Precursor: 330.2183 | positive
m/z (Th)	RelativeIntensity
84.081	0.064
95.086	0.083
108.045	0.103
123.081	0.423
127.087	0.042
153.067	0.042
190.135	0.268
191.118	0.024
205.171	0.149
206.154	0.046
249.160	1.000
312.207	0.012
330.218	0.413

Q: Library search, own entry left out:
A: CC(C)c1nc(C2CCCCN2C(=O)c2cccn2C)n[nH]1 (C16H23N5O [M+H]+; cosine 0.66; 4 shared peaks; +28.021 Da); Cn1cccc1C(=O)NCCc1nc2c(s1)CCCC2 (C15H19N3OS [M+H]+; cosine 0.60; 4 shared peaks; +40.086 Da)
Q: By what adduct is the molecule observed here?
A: [M+H]+
Q: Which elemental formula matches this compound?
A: C19H27N3O2
Q: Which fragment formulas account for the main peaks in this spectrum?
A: 249.160 C14H21N2O2+, 206.154 C13H20NO+, 205.171 C13H21N2+, 190.135 C11H16N3+, 123.081 C8H11O+, 108.045 C6H6NO+, 95.086 C7H11+, 84.081 C5H10N+
Q: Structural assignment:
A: C(=O)(N1CCCC1CNC(=O)c1cccn1C)C12CCCCC1C2
Q: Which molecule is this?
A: N-[(1-{bicyclo[4.1.0]heptane-1-carbonyl}pyrrolidin-2-yl)methyl]-1-methyl-1H-pyrrole-2-carboxamide
Q: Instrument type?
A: Bruker timsTOF Pro 2
Q: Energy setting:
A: 20 eV
Q: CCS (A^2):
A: 184.8
